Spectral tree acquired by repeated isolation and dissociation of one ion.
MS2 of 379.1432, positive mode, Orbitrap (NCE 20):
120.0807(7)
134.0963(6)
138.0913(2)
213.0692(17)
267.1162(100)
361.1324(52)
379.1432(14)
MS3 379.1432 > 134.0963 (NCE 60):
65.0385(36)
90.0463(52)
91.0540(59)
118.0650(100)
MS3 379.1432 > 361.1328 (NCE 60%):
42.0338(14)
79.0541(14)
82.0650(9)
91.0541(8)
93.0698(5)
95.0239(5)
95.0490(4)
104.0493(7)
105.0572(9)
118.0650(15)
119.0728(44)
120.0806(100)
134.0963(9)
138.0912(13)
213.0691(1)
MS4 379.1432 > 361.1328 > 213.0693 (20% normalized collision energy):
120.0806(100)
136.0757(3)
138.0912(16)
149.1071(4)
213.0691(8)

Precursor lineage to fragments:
C17H23N4O4S+ -(H2O)-> C17H21N4O3S+ -(C8H8N2O)-> C9H13N2O2S+
adduct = [M+H]+
formula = C17H22N4O4S
smiles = CN(C)c1cccc(S(=O)(=O)N2CCCC(n3cc(C(=O)O)cn3)C2)c1
